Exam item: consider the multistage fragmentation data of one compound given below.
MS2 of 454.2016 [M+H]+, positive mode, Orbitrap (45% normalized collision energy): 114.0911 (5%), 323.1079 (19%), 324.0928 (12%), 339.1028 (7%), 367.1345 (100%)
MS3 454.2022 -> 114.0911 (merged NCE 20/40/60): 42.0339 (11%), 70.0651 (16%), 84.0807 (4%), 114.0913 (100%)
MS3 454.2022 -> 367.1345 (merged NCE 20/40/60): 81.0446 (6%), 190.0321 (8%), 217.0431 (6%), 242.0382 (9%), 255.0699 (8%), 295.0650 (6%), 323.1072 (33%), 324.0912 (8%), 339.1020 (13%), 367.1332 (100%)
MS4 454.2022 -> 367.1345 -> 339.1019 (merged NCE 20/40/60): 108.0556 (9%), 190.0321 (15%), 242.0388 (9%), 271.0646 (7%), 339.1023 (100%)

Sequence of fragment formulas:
C22H28N7O2S+ -(C16H16N6OS)-> C6H12NO+
C22H28N7O2S+ -(C4H9NO)-> C18H19N6OS+ -(C2H4)-> C16H15N6OS+
Provide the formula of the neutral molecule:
C22H27N7O2S
Assigned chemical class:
Organoheterocyclic compounds > Thiophenes > 2,3,5-trisubstituted thiophenes
Tentative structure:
Cn1nccc1Nc1nccc(-c2cc3c(s2)C(C)(C)N(CCN2CCOCC2)C3=O)n1
